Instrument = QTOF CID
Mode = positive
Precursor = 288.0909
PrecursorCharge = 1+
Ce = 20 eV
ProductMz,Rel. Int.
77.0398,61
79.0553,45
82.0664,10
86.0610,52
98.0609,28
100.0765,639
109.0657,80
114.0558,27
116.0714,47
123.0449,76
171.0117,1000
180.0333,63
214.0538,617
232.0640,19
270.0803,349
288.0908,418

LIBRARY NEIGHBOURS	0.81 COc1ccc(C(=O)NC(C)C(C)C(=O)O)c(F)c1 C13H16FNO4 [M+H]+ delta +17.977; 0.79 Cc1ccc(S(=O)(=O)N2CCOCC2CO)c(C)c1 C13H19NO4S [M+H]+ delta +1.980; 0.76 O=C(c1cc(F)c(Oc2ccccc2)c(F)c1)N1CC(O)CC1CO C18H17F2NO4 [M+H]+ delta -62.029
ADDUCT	[M+H]+
FORMULA	C12H17NO5S
FRAGMENTS	214.0538 C9H12NO3S+; 171.0117 C7H7O3S+; 100.0765 C5H10NO+
DIAGNOSTIC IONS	77.0398 = phenyl
GROUPS	alcohol, methoxy, sulfonamide, benzene ring, morpholine
SMILES	COc1ccccc1S(=O)(=O)N1CCOCC1CO
